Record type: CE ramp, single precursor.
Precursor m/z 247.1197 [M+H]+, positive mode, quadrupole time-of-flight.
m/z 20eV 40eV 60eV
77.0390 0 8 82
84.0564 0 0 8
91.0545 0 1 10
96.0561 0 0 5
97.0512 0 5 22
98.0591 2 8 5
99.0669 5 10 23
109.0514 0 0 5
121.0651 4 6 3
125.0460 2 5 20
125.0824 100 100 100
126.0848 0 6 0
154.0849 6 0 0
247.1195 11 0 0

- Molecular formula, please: C12H14N4O2
- SMILES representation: n1ncn(C)c1NC(=O)C(C)Oc1ccccc1
- Any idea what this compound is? N-(4-methyl-4H-1,2,4-triazol-3-yl)-2-phenoxypropanamide
